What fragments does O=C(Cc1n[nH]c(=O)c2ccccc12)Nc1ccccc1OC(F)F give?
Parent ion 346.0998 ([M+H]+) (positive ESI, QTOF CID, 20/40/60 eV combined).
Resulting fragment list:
77.0391 11 C6H5+
102.0468 6
103.0548 44
130.0417 2
131.0497 10
131.0610 5
132.0474 2
159.0563 100
187.0508 38
278.0931 10
328.0898 2 C17H12F2N3O2+
346.1004 55 C17H14F2N3O3+
CCS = 176.9
